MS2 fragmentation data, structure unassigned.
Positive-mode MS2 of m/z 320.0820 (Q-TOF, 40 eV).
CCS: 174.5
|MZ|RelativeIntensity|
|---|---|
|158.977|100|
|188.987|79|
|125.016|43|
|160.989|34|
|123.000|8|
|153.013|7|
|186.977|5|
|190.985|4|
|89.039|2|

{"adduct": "[M+H]+", "formula": "C14H19Cl2NO3", "smiles": "COc1c(Cl)cc(Cl)cc1CNCC1(O)CCOCC1"}
